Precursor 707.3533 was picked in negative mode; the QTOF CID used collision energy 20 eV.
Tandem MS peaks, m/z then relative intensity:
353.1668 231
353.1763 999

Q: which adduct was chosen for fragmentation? [2M-H]-
Formula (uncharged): C18H22N6O2
